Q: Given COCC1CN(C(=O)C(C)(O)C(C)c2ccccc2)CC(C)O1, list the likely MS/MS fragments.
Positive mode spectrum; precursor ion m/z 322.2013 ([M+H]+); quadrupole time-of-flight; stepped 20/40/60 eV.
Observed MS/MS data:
322.202 29 "C18H28NO4+"
304.191 26 "C18H26NO3+"
172.098 91 "C8H14NO3+"
159.081 7 "C11H11O+"
149.097 46 "C10H13O+"
146.118 72 "C7H16NO2+"
144.103 11 "C7H14NO2+"
140.072 22 "C7H10NO2+"
131.087 23 "C10H11+"
130.087 22 "C6H12NO2+"
128.072 100 "C6H10NO2+"
114.092 7 "C6H12NO+"
112.077 9 "C6H10NO+"
98.061 5 "C5H8NO+"
91.055 18 "C7H7+"
CCS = 175.2
